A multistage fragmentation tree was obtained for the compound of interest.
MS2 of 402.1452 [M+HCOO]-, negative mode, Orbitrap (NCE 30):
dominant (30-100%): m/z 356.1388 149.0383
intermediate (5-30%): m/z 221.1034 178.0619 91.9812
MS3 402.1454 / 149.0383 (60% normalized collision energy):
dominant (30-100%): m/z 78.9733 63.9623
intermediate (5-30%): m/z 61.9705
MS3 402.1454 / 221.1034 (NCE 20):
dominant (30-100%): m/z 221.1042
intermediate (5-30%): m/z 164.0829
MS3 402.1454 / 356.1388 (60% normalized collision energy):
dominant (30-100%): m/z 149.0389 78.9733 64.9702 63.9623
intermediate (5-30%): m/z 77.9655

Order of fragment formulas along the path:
C15H24N5O6S-, minus C11H15N3O4 gives C4H9N2O2S-
C15H24N5O6S-, minus CH2O2 gives C14H22N5O4S-
FORMULA	C14H23N5O4S
SMILES	Cn1c(N2CCC(NS(=O)(=O)N3CCCC3)C2)cc(=O)n(C)c1=O
